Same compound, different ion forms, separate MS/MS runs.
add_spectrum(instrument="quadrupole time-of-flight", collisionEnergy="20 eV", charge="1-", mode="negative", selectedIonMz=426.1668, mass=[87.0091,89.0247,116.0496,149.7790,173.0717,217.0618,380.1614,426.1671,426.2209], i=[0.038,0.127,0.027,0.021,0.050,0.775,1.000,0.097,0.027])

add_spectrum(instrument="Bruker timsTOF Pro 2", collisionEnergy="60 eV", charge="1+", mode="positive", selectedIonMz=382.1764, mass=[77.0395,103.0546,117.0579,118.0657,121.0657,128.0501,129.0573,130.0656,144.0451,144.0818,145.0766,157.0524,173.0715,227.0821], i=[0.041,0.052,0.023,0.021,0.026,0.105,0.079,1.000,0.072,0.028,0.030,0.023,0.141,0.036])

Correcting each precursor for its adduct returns 381.1686 from 426.1668 as [M+HCOO]-; 381.1691 from 382.1764 as [M+H]+.
{"formula": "C21H23N3O4", "fragments": "from the [M+HCOO]- precursor, 380.1614 C21H22N3O4-, 173.0717 C10H9N2O-", "smiles": "CCc1ccc(C2COCCN2C(=O)Cn2cc(C(N)=O)c3ccccc32)o1"}
